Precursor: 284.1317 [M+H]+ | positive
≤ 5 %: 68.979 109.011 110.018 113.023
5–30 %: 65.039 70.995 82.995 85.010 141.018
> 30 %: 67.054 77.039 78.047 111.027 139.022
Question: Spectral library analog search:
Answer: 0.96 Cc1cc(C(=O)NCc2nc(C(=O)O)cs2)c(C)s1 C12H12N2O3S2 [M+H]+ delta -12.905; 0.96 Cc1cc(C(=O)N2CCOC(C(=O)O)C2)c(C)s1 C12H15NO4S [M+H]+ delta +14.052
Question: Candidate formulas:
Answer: C14H21NO3S (+0.7 ppm), C15H14FN5 (+3.9 ppm), C11H19F2NO5 (+4.6 ppm); 21 CHNOPSFCl formulas within 10 ppm
Question: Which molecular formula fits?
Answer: C14H21NO3S
Question: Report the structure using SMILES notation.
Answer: COC(=O)C(NC(=O)c1cc(C)sc1C)C(C)(C)C
Question: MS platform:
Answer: Bruker timsTOF Pro 2
Question: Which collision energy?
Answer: 60 eV
Question: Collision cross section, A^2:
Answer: 164.9
